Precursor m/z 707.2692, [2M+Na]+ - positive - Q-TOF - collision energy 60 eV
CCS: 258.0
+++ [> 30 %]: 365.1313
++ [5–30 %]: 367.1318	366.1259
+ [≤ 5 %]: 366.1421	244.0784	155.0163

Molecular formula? C16H23FN2O3S. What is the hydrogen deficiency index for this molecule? 6.
